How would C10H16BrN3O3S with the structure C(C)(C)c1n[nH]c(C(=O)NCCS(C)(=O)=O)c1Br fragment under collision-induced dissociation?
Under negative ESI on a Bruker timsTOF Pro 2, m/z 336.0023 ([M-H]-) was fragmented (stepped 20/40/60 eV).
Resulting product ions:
78.9185	25	Br-
78.9861	12	CH3O2S-
93.0022	2	C2H5O2S-
117.9292	3
186.9879	58	C6H8BrN2-
229.9936	100	C7H9BrN3O-
256.0085	9	C9H11BrN3O-
336.0011	47	C10H15BrN3O3S-
Collision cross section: 178.7
